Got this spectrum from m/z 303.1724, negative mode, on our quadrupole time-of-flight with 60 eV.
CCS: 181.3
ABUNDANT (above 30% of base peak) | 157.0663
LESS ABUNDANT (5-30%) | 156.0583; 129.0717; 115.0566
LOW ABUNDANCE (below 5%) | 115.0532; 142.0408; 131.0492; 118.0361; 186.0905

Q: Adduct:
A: [M-H]-
Q: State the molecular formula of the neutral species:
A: C17H24N2O3
Q: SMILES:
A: Cc1ccccc1C1CC1C(=O)N(CCN(C)C)CC(=O)O
